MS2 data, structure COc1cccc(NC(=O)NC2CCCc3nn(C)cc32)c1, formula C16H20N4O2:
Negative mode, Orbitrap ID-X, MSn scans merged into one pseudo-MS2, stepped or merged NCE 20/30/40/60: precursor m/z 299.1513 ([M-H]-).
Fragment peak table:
strong [>30%]	107.0376 [C6H5NO-], 122.0609 [C7H8NO-]
medium [5-30%]	80.0268 [C5H4O-]
